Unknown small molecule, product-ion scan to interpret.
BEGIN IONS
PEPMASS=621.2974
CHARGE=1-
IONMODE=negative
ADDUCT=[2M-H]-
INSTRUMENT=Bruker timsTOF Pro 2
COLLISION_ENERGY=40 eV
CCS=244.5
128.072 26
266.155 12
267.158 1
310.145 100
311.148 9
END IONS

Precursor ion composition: C38H41N2O6-
Product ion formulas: 310.145 C19H20NO3-; 266.155 C18H20NO-; 128.072 C6H10NO2-
Assignment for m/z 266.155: C18H20NO-
Which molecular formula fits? C19H21NO3
rdbe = 10
Which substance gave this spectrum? 1-[3-(naphthalen-2-yl)propanoyl]piperidine-3-carboxylic acid
Enter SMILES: O=C(O)C1CCCN(C(=O)CCc2ccc3ccccc3c2)C1
